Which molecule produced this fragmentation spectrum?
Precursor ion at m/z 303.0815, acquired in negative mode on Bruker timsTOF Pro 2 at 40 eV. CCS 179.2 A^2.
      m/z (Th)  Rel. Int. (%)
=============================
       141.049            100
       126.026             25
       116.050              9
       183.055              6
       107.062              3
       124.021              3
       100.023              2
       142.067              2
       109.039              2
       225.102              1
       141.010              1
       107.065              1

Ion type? [M-H]-. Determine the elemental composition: C15H16N2O3S. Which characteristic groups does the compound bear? carboxylic acid, amide, benzene ring, thiazole. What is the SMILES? CC(C)(NC(=O)Cc1ccc(C(=O)O)cc1)c1nccs1.
